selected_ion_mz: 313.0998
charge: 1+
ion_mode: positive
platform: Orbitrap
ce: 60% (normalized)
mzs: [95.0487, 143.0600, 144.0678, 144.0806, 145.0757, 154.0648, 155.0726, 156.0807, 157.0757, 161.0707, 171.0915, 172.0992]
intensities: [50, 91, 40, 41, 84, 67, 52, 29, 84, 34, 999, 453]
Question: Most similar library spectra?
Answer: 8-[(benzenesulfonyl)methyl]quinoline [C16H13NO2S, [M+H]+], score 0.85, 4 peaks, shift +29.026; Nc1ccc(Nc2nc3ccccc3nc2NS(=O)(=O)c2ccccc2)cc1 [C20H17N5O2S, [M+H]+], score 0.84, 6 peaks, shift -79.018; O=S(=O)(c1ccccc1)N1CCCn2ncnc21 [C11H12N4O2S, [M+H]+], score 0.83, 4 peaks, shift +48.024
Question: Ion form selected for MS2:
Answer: [M+H]+
Question: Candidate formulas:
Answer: C15H18FO4P (-0.5 ppm), C17H16N2O2S (-2.3 ppm), C10H13FN8OS (+2.6 ppm), C11H18ClF5O2 (+3.1 ppm), C17H13FN2O3 (+4.8 ppm); 30 CHNOPSFCl formulas within 5 ppm
Question: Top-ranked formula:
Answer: C17H16N2O2S
Question: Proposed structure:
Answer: Nc1cccc2c1c1c(n2S(=O)(=O)c2ccccc2)CCC1
